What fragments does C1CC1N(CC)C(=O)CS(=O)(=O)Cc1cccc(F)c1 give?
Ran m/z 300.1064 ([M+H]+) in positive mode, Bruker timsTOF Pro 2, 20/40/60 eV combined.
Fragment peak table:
MINOR: m/z 84.0812 [C5H10N+],174.0589 [C7H12NO2S+],236.1456
INTERMEDIATE: m/z 83.0295,86.0971 [C5H12N+],112.0764 [C6H10NO+],300.1077 [C14H19FNO3S+]
DOMINANT: m/z 109.0455 [C7H6F+]
CCS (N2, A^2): 161.1
